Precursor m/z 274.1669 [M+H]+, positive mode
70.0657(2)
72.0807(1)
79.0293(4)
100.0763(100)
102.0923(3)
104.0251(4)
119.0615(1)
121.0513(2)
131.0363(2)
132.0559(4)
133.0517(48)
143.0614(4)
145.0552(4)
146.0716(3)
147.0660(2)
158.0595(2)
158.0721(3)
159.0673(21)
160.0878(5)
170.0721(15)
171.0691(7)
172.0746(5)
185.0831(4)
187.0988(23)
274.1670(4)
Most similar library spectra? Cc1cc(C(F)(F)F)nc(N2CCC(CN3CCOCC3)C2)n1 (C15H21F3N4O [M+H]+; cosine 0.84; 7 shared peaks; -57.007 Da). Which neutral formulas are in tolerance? C14H19N5O (+2.4 ppm), C13H24ClN3O (-4.3 ppm), C8H21F2N5O3 (-5.9 ppm), C9H19F4N5 (+7.2 ppm); 10 CHNOPSFCl formulas within 10 ppm. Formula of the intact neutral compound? C14H19N5O. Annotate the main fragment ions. 187.0988 C10H11N4+, 170.0721 C10H8N3+, 159.0673 C8H7N4+, 133.0517 C6H5N4+, 100.0763 C5H10NO+. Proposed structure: N#Cc1nccnc1N1CCC(CN2CCOCC2)C1. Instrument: Bruker timsTOF Pro 2. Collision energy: 40 eV. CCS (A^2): 159.0.
